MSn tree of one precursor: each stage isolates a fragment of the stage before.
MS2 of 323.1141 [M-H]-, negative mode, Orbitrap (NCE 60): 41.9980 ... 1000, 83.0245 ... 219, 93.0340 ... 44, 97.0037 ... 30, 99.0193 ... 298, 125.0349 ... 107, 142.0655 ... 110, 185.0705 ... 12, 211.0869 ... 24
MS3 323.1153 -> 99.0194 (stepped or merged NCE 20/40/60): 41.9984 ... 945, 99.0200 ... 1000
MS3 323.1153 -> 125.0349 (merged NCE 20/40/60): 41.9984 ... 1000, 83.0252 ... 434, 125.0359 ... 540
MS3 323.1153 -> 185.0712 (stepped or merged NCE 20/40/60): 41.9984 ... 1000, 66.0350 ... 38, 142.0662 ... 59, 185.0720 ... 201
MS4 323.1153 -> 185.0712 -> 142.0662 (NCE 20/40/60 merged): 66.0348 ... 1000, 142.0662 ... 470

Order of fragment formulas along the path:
C17H15N4O3- -(C14H12N2O)-> C3H3N2O2-
C17H15N4O3- -(C12H10N2O)-> C5H5N2O2-
C17H15N4O3- -(C6H6N2O2)-> C11H9N2O- -(CHNO)-> C10H8N-
Question: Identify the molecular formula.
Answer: C17H16N4O3
Question: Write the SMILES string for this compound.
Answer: O=C(c1ccc(-n2cccc2)cc1)N1CC(N2C(=O)CNC2=O)C1
